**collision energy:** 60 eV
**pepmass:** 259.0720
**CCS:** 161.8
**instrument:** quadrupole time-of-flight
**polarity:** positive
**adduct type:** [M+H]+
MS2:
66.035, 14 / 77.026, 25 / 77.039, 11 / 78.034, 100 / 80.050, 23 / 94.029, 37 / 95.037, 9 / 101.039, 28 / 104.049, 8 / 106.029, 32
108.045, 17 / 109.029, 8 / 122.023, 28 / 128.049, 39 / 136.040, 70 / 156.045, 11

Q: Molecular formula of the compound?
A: C13H10N2O4
Q: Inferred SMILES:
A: O=C(Nc1ccc2c(c1)OCO2)c1ccc(=O)[nH]c1
